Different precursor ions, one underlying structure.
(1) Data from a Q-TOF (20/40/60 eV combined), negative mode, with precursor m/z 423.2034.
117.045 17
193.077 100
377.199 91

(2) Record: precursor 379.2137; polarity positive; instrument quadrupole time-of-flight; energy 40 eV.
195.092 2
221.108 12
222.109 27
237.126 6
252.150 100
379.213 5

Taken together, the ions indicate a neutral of 378.2052 from 423.2034 as [M+HCOO]-, 378.2064 from 379.2137 as [M+H]+.
FORMULA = C22H26N4O2
FRAGMENTS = from the [M+HCOO]- precursor, 377.199 C22H25N4O2-, 193.077 C13H9N2-, 117.045 C7H5N2-
SMILES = CC(c1ccc(-n2cnc3ccccc32)cc1)N(C)C(=O)NC1CCOCC1
